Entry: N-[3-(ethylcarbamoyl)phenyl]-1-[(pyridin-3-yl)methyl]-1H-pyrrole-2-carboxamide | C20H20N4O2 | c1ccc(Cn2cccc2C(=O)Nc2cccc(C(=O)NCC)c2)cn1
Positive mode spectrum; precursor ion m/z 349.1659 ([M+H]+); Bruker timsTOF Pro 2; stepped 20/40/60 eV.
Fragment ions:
349.167: 0.992 | 331.156: 0.056 | 304.109: 1.000 | 276.114: 0.089 | 209.072: 0.055 | 185.072: 0.381 | 184.064: 0.110 | 183.092: 0.030 | 159.092: 0.059 | 157.077: 0.060 | 154.066: 0.041 | 146.024: 0.310 | 118.030: 0.075 | 92.050: 0.494 | 90.035: 0.084
CCS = 179.0
